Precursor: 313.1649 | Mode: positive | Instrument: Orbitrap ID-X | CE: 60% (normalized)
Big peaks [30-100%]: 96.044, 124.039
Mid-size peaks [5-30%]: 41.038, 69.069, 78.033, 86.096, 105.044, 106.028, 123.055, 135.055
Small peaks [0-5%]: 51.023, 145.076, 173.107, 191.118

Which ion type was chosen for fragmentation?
[M+H]+
Neutral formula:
C17H20N4O2
SMILES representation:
O=C(NCCCCCNC(=O)c1ccccn1)c1ccccn1
